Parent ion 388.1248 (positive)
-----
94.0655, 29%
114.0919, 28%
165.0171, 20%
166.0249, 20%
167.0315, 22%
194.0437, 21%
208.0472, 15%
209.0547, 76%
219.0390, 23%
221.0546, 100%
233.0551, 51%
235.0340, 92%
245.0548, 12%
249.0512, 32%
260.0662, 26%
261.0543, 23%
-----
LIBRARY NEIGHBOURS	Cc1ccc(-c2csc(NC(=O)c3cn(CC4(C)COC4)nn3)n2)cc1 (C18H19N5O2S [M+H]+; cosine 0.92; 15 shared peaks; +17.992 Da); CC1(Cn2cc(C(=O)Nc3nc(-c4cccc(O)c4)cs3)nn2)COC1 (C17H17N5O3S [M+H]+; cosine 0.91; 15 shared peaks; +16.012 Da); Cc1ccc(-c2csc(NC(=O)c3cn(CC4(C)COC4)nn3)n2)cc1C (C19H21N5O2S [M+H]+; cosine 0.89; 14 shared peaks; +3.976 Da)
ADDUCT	[M+H]+
CANDIDATE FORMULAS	C18H18FN5O2S (+2.6 ppm), C16H20F2N3O4P (+4.1 ppm), C14H24ClF2N3O3S (-5.1 ppm); 128 CHNOPSFCl formulas within 10 ppm
FORMULA	C18H18FN5O2S
PRECURSOR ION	C18H19FN5O2S+
SMILES	Cc1sc(NC(=O)c2cn(CC3(C)COC3)nn2)nc1-c1ccc(F)cc1
INSTRUMENT	Bruker timsTOF Pro 2
COLLISION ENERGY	40 eV
CCS	199.7
